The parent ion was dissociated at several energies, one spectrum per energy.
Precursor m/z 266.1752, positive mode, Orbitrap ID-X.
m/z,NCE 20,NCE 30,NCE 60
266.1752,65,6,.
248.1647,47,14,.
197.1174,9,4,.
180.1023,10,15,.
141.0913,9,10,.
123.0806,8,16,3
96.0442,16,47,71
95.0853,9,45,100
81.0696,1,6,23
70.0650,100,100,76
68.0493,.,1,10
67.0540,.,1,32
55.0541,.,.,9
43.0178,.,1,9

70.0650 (C4H8N+) rules the low-energy spectrum, and 95.0853 (C7H11+) rules the high-energy one.
Q: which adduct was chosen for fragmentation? [M+H-H2O]+. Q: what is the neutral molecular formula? C15H25NO4. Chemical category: Organooxygen compounds / Carbonyl compounds. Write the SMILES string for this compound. CC(C(=O)CCCCC(O)C(C)O)C(=O)N1C=CCC1.
